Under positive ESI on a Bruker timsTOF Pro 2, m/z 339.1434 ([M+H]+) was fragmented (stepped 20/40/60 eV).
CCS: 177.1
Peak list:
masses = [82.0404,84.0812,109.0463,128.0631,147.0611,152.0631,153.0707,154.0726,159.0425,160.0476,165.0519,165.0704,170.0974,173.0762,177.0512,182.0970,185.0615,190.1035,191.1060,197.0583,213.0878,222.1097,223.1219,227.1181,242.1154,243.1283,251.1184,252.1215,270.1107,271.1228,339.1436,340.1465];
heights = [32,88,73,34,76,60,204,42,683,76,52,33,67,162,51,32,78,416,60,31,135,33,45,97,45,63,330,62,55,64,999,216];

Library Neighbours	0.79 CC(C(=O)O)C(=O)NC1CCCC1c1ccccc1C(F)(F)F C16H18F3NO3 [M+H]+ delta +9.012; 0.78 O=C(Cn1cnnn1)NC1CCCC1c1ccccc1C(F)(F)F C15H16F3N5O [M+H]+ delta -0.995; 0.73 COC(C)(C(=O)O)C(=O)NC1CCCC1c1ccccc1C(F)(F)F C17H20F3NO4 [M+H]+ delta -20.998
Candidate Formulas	C16H17F3N4O (+2.0 ppm), C12H19N8O2P (-2.2 ppm), C10H19F5N4O3 (-4.8 ppm), C12H24FN4O2PS (+5.8 ppm); 57 CHNOPSFCl formulas within 10 ppm
Formula	C16H17F3N4O
Fragments	213.0878 C12H12F3+; 173.0762 C12H10F+; 159.0425 C8H6F3+
Smiles	O=C(Cn1ccnn1)NC1CCCC1c1ccccc1C(F)(F)F
Name	2-(1H-1,2,3-triazol-1-yl)-N-{2-[2-(trifluoromethyl)phenyl]cyclopentyl}acetamide
